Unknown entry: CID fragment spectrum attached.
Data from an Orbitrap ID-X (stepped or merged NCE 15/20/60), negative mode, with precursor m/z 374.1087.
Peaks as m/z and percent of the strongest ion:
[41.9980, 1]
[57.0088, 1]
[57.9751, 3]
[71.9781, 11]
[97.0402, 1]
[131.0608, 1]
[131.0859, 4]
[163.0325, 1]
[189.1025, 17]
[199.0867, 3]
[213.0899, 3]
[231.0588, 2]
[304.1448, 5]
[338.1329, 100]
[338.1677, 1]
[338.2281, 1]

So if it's [M+Cl]-, the molecule itself is 374.1087 - 34.9694 = 339.1393 Da.
Against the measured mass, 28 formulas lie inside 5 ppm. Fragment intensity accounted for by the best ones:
C9H19F2N9OS -2.5 ppm, 98%
C19H21N3OS -3.6 ppm, 99%
C11H23ClFN7S -4.5 ppm, 93%
We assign C19H21N3OS, which fits the MS/MS peaks best (-3.6 ppm; RDBE = 11).
Breaking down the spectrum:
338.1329 C19H20N3OS-, loss of hydrogen chloride (ClH)
189.1025 C11H13N2O-, loss of C8H8ClNS
131.0859 C10H11-, loss of C9H10ClN3OS
71.9781 CN2S-, loss of C18H21ClNO
57.9751 CNS-, loss of C18H21ClN2O
Correct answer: Cc1ccc(C2CC2C(=O)NNC(=S)NCc2ccccc2)cc1 with formula C19H21N3OS
